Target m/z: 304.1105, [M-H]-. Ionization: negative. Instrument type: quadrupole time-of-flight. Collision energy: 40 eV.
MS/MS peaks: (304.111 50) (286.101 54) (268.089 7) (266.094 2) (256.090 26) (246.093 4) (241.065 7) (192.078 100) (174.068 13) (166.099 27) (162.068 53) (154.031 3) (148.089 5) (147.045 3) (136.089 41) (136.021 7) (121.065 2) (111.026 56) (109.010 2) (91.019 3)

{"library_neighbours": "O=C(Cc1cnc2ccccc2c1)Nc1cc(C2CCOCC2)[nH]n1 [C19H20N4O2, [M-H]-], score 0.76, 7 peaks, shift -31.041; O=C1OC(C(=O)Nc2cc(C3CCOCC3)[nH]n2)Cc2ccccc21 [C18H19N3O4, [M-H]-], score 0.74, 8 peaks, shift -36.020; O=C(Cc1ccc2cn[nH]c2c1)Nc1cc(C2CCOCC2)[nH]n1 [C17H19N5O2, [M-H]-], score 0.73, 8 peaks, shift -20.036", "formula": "C15H16FN3O3", "fragments": "286.101 C15H13FN3O2-; 192.078 C9H10N3O2-; 111.026 C6H4FO-", "smiles": "c1cc(O)c(C(=O)Nc2cc(C3CCOCC3)[nH]n2)cc1F"}
